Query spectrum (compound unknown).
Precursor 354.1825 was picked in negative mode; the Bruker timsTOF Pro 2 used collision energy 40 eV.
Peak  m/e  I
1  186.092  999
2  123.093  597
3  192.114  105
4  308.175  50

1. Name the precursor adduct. [M+CH3COO]-
2. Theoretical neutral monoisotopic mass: 295.1685
3. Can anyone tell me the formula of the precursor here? C20H24N3O3-
4. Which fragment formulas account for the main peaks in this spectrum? 192.114 C10H14N3O-, 186.092 C12H12NO-, 123.093 C7H11N2-
5. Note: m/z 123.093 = C7H11N2-
6. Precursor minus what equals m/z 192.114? C10H10O2
7. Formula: C18H21N3O
8. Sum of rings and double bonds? 10
9. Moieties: lactam, tertiary amine, benzene ring, pyridine
10. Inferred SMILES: CN(Cc1cccnc1)C1CCCN(c2ccccc2)C1=O
